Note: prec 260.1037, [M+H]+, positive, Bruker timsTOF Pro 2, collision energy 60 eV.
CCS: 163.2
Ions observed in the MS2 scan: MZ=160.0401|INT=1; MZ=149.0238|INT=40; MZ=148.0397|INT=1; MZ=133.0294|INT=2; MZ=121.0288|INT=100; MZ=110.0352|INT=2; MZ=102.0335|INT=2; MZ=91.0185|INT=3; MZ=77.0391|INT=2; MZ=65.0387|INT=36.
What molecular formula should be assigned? C13H13N3O3. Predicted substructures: amide; benzene ring; pyrazole. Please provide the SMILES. n1(CC)cc(NC(=O)c2ccc3c(c2)OCO3)cn1. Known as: N-(1-ethyl-1H-pyrazol-4-yl)-1,3-dioxaindane-5-carboxamide.
